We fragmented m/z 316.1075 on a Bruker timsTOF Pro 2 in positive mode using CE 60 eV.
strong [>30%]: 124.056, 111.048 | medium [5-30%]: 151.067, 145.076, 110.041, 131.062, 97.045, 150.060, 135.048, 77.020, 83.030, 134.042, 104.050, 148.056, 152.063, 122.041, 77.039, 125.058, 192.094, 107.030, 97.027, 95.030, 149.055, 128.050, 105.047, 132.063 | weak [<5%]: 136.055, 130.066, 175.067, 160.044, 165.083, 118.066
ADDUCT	[M+H]+
CANDIDATE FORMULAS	C14H13F4N3O (+2.4 ppm), C13H18ClF4NO (-3.4 ppm), C8H15F2N5O6 (+3.8 ppm), C12H18N3O5P (+5.8 ppm), C11H20ClF2N3OS (+5.9 ppm); 50 CHNOPSFCl formulas within 10 ppm
FORMULA	C14H13F4N3O
GROUPS	amide; benzene ring; pyrazole; trifluoromethyl; aryl fluoride
NAME	4,4,4-trifluoro-N-[1-(2-fluorophenyl)-3-methyl-1H-pyrazol-5-yl]butanamide
SMILES	Cc1cc(NC(=O)CCC(F)(F)F)n(-c2ccccc2F)n1
